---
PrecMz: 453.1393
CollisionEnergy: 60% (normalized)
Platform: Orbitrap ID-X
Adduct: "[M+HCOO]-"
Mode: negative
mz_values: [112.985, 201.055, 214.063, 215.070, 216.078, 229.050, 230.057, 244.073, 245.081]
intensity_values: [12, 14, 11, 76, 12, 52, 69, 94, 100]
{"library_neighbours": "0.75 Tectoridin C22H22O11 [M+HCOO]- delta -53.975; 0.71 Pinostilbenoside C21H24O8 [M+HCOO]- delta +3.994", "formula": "C20H24O9", "fragments": "245.081 C14H13O4-, 244.073 C14H12O4-, 230.057 C13H10O4-, 229.050 C13H9O4-, 215.070 C13H11O3-", "np_class": "Polyketides > Naphthalenes", "groups": "ketone, phenol, alcohol, methoxy, glycoside, benzene ring", "name": "Tinnevellin glucoside", "smiles": "COc1cc(OC2OC(CO)C(O)C(O)C2O)cc2cc(C)c(C(C)=O)c(O)c12", "reported_from": "Senna alexandrina"}
